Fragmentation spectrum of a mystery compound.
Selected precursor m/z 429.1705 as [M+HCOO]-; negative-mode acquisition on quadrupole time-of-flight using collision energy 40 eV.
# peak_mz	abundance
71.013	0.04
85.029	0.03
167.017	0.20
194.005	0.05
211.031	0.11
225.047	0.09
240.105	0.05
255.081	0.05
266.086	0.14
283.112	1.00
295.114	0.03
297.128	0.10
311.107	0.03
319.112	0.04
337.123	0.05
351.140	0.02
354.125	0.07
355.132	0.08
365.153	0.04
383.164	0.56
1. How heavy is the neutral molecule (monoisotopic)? 384.1719
2. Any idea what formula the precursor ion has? C19H29N2O7S-
3. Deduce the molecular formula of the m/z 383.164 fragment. C18H27N2O5S-
4. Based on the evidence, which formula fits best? C18H28N2O5S
5. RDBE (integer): 6
6. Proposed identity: 3-[4-(diethylsulfamoyl)phenyl]-N-[(3-hydroxyoxolan-3-yl)methyl]propanamide
7. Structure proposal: CCN(CC)S(=O)(=O)c1ccc(CCC(=O)NCC2(O)CCOC2)cc1
